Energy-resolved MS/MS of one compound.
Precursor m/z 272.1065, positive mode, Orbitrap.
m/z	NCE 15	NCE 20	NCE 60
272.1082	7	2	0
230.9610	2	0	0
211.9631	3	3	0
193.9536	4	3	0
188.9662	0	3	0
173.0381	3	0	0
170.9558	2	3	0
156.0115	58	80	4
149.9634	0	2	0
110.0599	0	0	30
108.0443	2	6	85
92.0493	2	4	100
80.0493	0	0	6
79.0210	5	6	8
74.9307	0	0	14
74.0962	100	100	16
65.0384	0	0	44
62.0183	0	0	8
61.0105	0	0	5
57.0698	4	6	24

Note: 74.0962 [C4H12N+] is the top peak at low CE, replaced by 92.0493 [C6H6N+] once the energy is high.
Q: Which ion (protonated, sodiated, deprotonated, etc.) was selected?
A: [M+H]+
Q: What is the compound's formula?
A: C11H17N3O3S
Q: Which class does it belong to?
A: Benzene and substituted derivatives / Benzenesulfonamides
Q: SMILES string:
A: CCCCNC(=O)NS(=O)(=O)c1ccc(N)cc1
Q: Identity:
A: Carbutamide
